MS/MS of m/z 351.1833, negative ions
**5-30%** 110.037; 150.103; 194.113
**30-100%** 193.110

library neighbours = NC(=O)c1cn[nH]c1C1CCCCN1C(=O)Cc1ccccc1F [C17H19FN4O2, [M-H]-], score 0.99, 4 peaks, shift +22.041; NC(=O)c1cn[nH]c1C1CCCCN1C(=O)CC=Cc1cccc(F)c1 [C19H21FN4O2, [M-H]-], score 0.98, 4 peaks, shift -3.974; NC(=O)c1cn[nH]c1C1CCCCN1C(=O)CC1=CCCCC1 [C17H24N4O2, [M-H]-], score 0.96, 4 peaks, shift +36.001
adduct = [M-H]-
neutral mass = 352.1899
formula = C20H24N4O2
fragments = 193.110 C9H13N4O-, 150.103 C8H12N3-, 110.037 C4H4N3O-
name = 5-{1-[4-(4-methylphenyl)but-3-enoyl]piperidin-2-yl}-1H-pyrazole-4-carboxamide
smiles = Cc1ccc(C=CCC(=O)N2CCCCC2c2[nH]ncc2C(N)=O)cc1
instrument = Bruker timsTOF Pro 2
collision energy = 40 eV
ccs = 192.3
